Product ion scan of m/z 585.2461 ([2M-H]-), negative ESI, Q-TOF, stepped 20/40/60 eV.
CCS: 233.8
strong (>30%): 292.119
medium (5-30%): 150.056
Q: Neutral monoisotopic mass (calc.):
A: 293.1263
Q: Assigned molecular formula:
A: C15H19NO5
Q: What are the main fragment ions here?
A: 292.119 C15H18NO5-; 150.056 C8H8NO2-
Q: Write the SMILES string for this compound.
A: COc1ccccc1C(=O)NCC1(C(=O)O)CCOCC1
Q: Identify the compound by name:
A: 4-{[(2-methoxyphenyl)formamido]methyl}oxane-4-carboxylic acid
